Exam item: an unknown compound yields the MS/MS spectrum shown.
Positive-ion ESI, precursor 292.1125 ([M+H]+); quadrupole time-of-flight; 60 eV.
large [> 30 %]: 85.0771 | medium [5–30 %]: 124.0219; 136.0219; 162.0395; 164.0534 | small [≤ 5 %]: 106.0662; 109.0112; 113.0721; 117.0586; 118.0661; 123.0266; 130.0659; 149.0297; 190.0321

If [M+H]+ is correct, the neutral compound is 292.1125 - 1.0073 = 291.1052 Da.
Filtering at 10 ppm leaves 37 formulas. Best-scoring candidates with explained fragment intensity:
C11H18FN3O3S -0.2 ppm, 34%
C14H17N3O2S +3.7 ppm, 33%
C9H15F2N7S -8.8 ppm, 33%
Same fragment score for C14H17N3O2S and C11H18FN3O3S; reported formula C14H17N3O2S (error +3.7 ppm, RDBE 8).
Explained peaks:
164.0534 C9H10NS+, loss of C5H8N2O2
162.0395 C9H8NS+, loss of C5H10N2O2
136.0219 C7H6NS+, loss of C7H12N2O2
124.0219 C6H6NS+, loss of C8H12N2O2
85.0771 C4H9N2+, loss of C10H9NO2S
The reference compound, O=C1CN(CC(=O)N2CCSc3ccccc32)CCN1, has the formula C14H17N3O2S.
